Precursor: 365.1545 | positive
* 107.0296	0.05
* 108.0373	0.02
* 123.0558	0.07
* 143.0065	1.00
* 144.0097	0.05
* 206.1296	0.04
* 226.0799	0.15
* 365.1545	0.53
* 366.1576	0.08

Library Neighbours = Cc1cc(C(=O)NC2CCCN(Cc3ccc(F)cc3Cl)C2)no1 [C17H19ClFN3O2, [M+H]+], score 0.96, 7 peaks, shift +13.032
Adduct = [M+H]+
Formula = C18H22ClFN4O
Precursor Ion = C18H23ClFN4O+
Smiles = Cc1cc(C(=O)NC2CCCN(Cc3ccc(F)cc3Cl)C2)n(C)n1
Instrument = Bruker timsTOF Pro 2
Collision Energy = stepped 20/40/60 eV
Ccs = 190.9
